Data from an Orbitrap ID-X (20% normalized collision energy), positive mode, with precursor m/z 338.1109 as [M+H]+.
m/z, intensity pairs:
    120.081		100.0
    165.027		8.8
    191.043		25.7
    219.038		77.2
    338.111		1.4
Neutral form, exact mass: 337.1038. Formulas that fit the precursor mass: C16H14F3N3O2 (-0.6 ppm), C9H11F4N9O (+4.0 ppm), C12H16N7O3P (-4.7 ppm); 38 CHNOPSFCl formulas within 5 ppm. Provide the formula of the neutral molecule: C16H14F3N3O2. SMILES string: C(F)(F)(F)c1ccc(=O)n(C(C)C(=O)N2Cc3ccccc3C2)n1.
